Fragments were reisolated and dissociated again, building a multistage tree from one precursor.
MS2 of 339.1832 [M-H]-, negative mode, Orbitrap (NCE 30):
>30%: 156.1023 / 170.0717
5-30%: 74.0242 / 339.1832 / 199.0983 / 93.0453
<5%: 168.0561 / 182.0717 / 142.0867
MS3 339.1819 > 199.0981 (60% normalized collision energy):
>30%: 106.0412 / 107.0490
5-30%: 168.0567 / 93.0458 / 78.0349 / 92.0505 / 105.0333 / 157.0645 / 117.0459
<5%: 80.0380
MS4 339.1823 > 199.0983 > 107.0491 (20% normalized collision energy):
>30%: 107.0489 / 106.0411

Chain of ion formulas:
C19H23N4O2- -(C8H12O2)-> C11H11N4- -(C6H6N)-> C5H5N3-
{"formula": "C19H24N4O2", "smiles": "O=C(COC1CCCCC1)N1CCc2[nH]cnc2C1c1cccnc1"}
